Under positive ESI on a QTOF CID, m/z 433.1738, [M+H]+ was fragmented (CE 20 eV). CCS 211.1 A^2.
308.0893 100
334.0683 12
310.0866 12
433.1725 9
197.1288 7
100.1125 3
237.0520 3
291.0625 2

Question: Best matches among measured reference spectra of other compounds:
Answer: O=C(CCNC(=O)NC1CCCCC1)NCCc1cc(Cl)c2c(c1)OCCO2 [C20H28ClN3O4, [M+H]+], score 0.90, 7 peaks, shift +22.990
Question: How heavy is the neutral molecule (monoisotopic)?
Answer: 432.1654
Question: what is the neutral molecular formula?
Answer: C21H28N4O2S2
Question: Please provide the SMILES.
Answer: Cc1nc(-c2cc3c(s2)CCN(C(=O)CCNC(=O)NC2CCCCC2)C3)cs1
